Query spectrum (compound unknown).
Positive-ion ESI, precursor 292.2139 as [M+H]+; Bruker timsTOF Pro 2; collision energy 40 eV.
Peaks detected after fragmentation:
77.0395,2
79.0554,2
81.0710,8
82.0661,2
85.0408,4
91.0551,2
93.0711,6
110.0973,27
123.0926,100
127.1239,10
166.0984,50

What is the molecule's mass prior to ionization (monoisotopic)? 291.2059
Which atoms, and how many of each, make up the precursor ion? C15H26N5O+
Which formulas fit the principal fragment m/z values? 166.0984 C8H12N3O+; 127.1239 C7H15N2+; 123.0926 C7H11N2+; 110.0973 C7H12N+; 93.0711 C7H9+; 85.0408 C3H5N2O+; 81.0710 C6H9+
Can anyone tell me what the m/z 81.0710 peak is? C6H9+
The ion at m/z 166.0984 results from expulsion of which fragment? C7H14N2
Suggest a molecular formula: C15H25N5O
How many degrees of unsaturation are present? 6
Structural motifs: primary amine, urea, pyrrolidine, pyrazole
Q: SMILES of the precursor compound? Cc1cc(CCNC(=O)N2CC(N)C3(CCC3)C2)nn1C
